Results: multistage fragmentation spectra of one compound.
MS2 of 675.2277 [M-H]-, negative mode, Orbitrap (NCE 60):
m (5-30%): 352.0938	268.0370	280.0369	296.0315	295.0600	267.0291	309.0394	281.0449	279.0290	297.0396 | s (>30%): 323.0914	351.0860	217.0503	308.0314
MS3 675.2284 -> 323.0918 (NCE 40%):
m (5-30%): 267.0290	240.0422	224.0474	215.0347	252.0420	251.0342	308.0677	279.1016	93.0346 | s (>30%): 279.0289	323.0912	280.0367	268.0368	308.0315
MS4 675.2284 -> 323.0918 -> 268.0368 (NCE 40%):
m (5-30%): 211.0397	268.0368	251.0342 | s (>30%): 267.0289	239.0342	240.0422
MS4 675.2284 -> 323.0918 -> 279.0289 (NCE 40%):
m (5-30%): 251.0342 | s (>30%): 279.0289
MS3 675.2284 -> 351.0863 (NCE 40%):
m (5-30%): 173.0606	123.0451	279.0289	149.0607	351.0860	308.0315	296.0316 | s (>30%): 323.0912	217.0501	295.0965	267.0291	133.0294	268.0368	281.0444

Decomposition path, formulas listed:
C33H39O15- -(C14H24O10)-> C19H15O5- -(C4H7)-> C15H8O5-
C33H39O15- -(C14H24O10)-> C19H15O5- -(C3H8)-> C16H7O5-
C33H39O15- -(C13H24O9)-> C20H15O6-
{"formula": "C33H40O15", "class": "Phenylpropanoids and polyketides > Flavonoids > Flavonoid glycosides", "name": "Sagittatoside A", "smiles": "c1(=O)c(OC2OC(C)C(O)C(O)C2OC2OC(CO)C(O)C(O)C2O)c(-c2ccc(OC)cc2)oc2c(CC=C(C)C)c(O)cc(O)c12", "reported_from": "Epimedium sagittatum, Epimedium grandiflorum, Epimedium diphyllum"}
